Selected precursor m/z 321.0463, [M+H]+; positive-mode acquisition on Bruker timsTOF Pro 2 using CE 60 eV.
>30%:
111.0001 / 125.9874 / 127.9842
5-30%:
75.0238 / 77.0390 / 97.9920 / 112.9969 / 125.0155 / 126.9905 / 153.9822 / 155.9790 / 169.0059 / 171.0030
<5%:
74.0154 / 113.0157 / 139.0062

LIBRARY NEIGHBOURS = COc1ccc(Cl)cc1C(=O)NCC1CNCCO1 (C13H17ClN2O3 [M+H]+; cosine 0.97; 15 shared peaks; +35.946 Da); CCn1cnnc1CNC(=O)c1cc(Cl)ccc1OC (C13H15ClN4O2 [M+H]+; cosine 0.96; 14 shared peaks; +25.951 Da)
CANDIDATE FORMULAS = C23H9Cl (-0.8 ppm), C15H13ClN2O2S (+1.2 ppm), C16H5F5N2 (+5.4 ppm), C9H18Cl2N2O4S (+8.1 ppm), C8H13ClF3N4O2P (-8.3 ppm); 92 CHNOPSFCl formulas within 10 ppm
FORMULA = C15H13ClN2O2S
PRECURSOR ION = C15H14ClN2O2S+
FRAGMENTS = 153.9822 C7H3ClO2+; 125.9874 C6H3ClO+; 111.0001 C6H4Cl+; 77.0390 C6H5+; 75.0238 C6H3+
DIAGNOSTIC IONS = 125.0155 = chlorobenzyl; 77.0390 = phenyl
GROUPS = amide, methoxy, nitrile, benzene ring, thiophene, aryl chloride
SMILES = COc1ccc(Cl)cc1C(=O)Nc1sc(C)c(C)c1C#N
